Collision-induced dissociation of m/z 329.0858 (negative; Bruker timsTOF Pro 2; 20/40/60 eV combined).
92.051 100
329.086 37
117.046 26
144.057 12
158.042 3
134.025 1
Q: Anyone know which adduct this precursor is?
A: [M-H]-
Q: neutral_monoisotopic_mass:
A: 330.0928
Q: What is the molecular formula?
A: C16H12F2N4O2
Q: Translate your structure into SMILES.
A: FC(F)Oc1ccc(NC(=O)c2cnn(-c3ccccc3)n2)cc1
